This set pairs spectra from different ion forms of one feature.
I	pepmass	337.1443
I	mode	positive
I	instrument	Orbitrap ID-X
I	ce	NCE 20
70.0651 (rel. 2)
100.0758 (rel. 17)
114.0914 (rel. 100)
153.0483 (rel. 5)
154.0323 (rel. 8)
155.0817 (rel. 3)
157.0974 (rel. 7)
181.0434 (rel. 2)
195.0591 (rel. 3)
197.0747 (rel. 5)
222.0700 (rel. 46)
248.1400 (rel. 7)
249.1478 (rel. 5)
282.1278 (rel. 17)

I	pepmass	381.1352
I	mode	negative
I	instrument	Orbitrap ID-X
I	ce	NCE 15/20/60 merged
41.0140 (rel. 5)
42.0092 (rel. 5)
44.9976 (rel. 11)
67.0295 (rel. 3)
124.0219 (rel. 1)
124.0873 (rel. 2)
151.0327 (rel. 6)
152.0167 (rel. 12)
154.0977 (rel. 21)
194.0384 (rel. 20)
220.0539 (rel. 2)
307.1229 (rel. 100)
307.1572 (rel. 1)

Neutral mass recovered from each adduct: 336.1370 from 337.1443 as [M+H]+; 336.1370 from 381.1352 as [M+HCOO]-.
Formula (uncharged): C14H20N6O2S. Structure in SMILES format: Cc1sc(-n2cnnn2)c(C(=O)NCCN2CCOCC2)c1C.
